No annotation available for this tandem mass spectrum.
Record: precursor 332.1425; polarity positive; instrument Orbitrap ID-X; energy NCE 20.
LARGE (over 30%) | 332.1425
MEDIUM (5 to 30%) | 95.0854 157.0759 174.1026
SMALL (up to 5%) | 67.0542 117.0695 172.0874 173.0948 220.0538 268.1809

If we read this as [M+H]+, the neutral should be 332.1425 - 1.0073 = 331.1352 Da.
With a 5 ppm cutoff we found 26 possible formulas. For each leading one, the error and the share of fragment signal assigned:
C17H21N3O2S -0.7 ppm, 100%
C8H23FN7O2PS -1.0 ppm, 100%
C15H15F2N7 -1.4 ppm, 89%
C10H18FN9OS +4.0 ppm, 95%
C12H16F3N7O -4.9 ppm, 89%
Candidate C17H21N3O2S preferred (-0.7 ppm, RDBE 9); candidates such as C8H23FN7O2PS achieve the same coverage only with more heteroatom kinds.
Assign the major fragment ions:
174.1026 C10H12N3+, loss of C7H10O2S
157.0759 C10H9N2+, loss of C7H13NO2S
95.0854 C7H11+, loss of C10H11N3O2S
Each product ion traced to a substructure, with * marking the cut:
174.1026 *NCc1ccccc1-n1ccnc1
157.0759 *Cc1ccccc1-n1ccnc1
95.0854 *CC1CC2(CC2)C1
This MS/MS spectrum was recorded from O=S(=O)(CC1CC2(CC2)C1)NCc1ccccc1-n1ccnc1, which has the formula C17H21N3O2S.
